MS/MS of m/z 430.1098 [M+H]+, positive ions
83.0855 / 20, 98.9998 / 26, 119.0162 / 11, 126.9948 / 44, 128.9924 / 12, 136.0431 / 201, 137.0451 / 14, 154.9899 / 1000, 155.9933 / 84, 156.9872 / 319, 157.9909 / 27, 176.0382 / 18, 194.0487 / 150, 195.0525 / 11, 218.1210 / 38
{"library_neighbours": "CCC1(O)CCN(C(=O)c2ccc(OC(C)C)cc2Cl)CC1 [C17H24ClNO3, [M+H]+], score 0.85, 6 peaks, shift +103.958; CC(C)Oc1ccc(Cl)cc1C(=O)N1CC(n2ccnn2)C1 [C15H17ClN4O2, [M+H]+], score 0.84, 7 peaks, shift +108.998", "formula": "C19H24ClNO6S", "groups": "ester, amide, sulfone, phenol, benzene ring, aryl chloride", "name": "[cyclohexyl(1,1-dioxo-1lambda6-thiolan-3-yl)carbamoyl]methyl 5-chloro-2-hydroxybenzoate", "smiles": "O=C(OCC(=O)N(C1CCCCC1)C1CCS(=O)(=O)C1)c1cc(Cl)ccc1O", "instrument": "Bruker timsTOF Pro 2", "collision_energy": "40 eV", "ccs": "196.7"}
